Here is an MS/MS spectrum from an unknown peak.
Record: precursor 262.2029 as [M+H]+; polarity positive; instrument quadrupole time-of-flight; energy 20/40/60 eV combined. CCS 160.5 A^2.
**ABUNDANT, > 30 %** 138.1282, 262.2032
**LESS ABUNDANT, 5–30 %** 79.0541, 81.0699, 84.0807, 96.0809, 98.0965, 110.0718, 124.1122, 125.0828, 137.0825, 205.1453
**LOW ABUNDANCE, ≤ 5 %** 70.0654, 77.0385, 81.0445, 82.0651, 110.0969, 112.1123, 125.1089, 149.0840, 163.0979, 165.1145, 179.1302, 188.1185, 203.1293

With [M+H]+ as the ion type, we get M = 262.2029 - 1.0073 = 261.1956.
10 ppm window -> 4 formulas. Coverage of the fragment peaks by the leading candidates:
C14H23N5 +1.1 ppm, 96%
C11H24FN5O -3.3 ppm, 62%
C13H28ClN3 -5.9 ppm, 13%
C13H27NO4 +6.2 ppm, 15%
Scoring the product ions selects C14H23N5 (mass error +1.1 ppm, RDBE 6).
Working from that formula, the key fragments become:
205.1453 C11H17N4+, loss of C3H7N
138.1282 C9H16N+, loss of C5H8N4
137.0825 C6H9N4+, loss of C8H15N
125.0828 C5H9N4+, loss of C9H15N
98.0965 C6H12N+, loss of C8H12N4
81.0699 C6H9+, loss of C8H15N5
79.0541 C6H7+, loss of C8H17N5
For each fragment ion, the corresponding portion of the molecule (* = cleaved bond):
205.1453 *CCCCC(*)CNc1nnc(C)c(C)n1
138.1282 *CC1CCCCN1C1CC1
137.0825 *CNc1nnc(C)c(C)n1
125.0828 *Nc1nnc(C)c(C)n1
Conclusion: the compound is Cc1nnc(NCC2CCCCN2C2CC2)nc1C, formula C14H23N5.
Stereochemistry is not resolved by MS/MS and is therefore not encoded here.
